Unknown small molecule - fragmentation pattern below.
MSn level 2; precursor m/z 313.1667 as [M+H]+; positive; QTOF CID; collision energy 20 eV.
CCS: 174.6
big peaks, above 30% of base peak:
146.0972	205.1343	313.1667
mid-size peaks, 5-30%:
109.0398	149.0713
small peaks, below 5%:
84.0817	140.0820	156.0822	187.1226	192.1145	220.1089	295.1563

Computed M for [M+H]+: 313.1667 - 1.0073 = 312.1594
Exam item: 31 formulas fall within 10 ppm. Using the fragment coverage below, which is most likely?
C14H21FN4O3 -1.1 ppm, 98%
C17H20N4O2 +2.6 ppm, 98%
C10H17FN10O +7.5 ppm, 97%
Candidate C17H20N4O2 preferred (+2.6 ppm, RDBE 10); candidates such as C14H21FN4O3 achieve the same coverage only with more heteroatom kinds.
How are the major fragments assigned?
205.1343 C12H17N2O+, loss of C5H4N2O
149.0713 C8H9N2O+, loss of C9H12N2O
146.0972 C10H12N+, loss of C7H9N3O2
109.0398 C5H5N2O+, loss of C12H16N2O
Identified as Cc1cc(C(=O)N(C)C2CCCN(c3ccccc3)C2=O)[nH]n1 (molecular formula C17H20N4O2).
